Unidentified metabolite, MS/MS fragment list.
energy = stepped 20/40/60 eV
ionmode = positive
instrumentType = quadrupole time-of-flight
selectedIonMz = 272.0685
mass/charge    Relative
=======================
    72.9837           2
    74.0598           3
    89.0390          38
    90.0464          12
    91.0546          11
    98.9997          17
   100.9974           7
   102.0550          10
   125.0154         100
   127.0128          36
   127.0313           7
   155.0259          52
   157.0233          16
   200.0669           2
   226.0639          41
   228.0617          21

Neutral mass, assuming [M+H]+: 272.0685 - 1.0073 = 271.0612 Da.
We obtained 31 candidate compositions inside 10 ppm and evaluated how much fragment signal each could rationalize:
C12H14ClNO4 +0.3 ppm, 78%
C9H16F2NO2PS +1.8 ppm, 78%
C9H11FN5O2P -8.2 ppm, 77%
Fragment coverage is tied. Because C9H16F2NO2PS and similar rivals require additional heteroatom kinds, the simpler C12H14ClNO4 is chosen (+0.3 ppm; RDBE 6).
Fragment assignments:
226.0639 C11H13ClNO2+, loss of formic acid (or H2O + CO) (CH2O2)
155.0259 C8H8ClO+, loss of C4H7NO3
125.0154 C7H6Cl+, loss of C5H9NO4; chlorobenzyl
98.9997 C5H4Cl+, loss of C7H11NO4
89.0390 C7H5+, loss of C5H10ClNO4
Portions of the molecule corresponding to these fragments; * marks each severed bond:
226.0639 *C(C)NC(=O)COc1cccc(Cl)c1C
155.0259 *COc1cccc(Cl)c1C
125.0154 *c1cccc(Cl)c1C
89.0390 *c1cccc(*)c1C
It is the C12H14ClNO4 compound drawn as Cc1c(Cl)cccc1OCC(=O)NC(C)C(=O)O.
